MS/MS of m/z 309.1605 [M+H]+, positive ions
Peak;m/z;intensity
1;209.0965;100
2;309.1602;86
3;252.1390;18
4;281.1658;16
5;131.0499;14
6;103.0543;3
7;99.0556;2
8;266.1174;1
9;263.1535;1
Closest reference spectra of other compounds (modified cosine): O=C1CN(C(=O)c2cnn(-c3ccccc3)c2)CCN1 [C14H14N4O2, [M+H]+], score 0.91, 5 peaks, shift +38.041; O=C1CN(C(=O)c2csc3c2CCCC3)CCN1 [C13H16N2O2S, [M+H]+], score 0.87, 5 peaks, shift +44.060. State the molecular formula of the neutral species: C19H20N2O2. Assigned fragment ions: 281.1658 C18H21N2O+, 252.1390 C17H18NO+, 209.0965 C15H13O+, 131.0499 C9H7O+, 103.0543 C8H7+. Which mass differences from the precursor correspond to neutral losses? CO (carbon monoxide) to 281.1658. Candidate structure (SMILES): O=C1CN(C(=O)c2ccccc2CCc2ccccc2)CCN1. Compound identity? 4-[2-(2-phenylethyl)benzoyl]piperazin-2-one. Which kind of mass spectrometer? Bruker timsTOF Pro 2. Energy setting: 20 eV. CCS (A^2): 169.5.
